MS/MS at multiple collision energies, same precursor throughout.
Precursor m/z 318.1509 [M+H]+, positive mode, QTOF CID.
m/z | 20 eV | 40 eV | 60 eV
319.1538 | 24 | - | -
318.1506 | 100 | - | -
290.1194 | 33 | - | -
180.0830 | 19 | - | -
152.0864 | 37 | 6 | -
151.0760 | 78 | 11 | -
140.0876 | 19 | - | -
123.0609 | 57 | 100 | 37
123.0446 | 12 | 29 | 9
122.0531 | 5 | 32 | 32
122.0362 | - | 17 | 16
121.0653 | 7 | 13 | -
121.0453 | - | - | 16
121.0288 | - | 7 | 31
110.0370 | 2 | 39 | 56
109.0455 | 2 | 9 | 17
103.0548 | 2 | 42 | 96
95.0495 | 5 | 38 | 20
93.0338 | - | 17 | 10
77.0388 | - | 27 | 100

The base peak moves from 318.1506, C18H21FNO3+, at the lowest energy to 77.0388, C6H5+, at the highest.
fragments	290.1194 C16H17FNO3+, 180.0830 C10H11FNO+, 152.0864 C9H11FN+, 140.0876 C8H11FN+, 123.0609 C8H8F+, 122.0531 C8H7F+, 122.0362 C7H6O2+, 121.0653 C8H9O+
formula	C18H20FNO3
name	2-(2-ethoxyphenoxy)-N-[2-(4-fluorophenyl)ethyl]acetamide
smiles	CCOc1ccccc1OCC(=O)NCCc1ccc(F)cc1
